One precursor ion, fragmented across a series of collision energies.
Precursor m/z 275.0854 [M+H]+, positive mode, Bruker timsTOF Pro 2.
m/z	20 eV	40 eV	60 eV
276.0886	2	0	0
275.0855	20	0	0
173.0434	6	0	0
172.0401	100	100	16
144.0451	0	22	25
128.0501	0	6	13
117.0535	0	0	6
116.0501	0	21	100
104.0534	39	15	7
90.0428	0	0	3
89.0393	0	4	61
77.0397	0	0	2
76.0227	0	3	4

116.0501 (C8H6N+) becomes the base peak at high energy, while 172.0401 (C10H6NO2+) holds that role at low energy.
Major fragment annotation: 172.0401 C10H6NO2+; 144.0451 C9H6NO+; 128.0501 C9H6N+; 116.0501 C8H6N+; 104.0534 C4H10NS+. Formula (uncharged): C14H14N2O2S. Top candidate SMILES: O=C(c1c[nH]c2ccccc2c1=O)N1CCSCC1. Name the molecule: 3-(thiomorpholine-4-carbonyl)-1,4-dihydroquinolin-4-one.
